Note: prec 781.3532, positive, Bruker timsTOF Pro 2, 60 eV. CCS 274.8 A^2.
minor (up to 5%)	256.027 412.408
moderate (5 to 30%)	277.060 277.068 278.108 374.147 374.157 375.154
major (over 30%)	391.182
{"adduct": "[2M+H]+", "formula": "C19H26N4O3S", "rdbe": "9"}
